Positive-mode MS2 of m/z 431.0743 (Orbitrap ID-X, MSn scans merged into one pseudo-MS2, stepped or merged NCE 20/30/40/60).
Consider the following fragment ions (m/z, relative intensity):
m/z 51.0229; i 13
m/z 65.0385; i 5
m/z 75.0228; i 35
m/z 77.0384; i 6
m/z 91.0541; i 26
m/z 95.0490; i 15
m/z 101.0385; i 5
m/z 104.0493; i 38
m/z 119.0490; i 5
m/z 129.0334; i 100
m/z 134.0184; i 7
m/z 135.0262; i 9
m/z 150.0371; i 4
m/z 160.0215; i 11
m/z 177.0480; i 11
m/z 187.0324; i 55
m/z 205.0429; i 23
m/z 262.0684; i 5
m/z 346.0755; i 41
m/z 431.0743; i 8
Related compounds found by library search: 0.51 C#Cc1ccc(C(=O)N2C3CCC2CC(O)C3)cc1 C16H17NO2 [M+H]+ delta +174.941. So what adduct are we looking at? [M+H]+. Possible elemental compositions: C21H14N6OS2 (-0.1 ppm), C13H16ClN8O5P (+0.1 ppm), C15H19ClF3N2O5P (-0.5 ppm), C23H17F3OS2 (-0.6 ppm), C13H22ClF3O8S (-1.3 ppm); 170 CHNOPSFCl formulas within 5 ppm. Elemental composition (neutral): C21H14N6OS2. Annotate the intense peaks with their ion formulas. 346.0755 C18H12N5OS+, 160.0215 C9H6NS+, 77.0384 C6H5+, 75.0228 C6H3+. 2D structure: O=c1c(N=Nc2nccs2)c(-c2ccccc2)[nH]n1-c1nc(-c2ccccc2)cs1. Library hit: BTSA1.
